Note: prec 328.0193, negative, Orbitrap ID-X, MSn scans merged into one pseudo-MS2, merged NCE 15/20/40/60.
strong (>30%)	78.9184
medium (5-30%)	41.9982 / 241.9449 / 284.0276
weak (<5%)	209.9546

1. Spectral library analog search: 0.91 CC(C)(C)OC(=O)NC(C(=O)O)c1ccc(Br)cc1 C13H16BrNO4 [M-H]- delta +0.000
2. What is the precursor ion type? [M-H]-
3. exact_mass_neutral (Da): 329.0263
4. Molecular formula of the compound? C13H16BrNO4
5. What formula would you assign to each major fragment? 241.9449 C8H5BrNO3-; 78.9184 Br-; 41.9982 CNO-
6. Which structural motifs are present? carboxylic acid, carbamate, benzene ring, aryl bromide
7. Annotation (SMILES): Brc1ccccc1C(NC(=O)OC(C)(C)C)C(=O)O
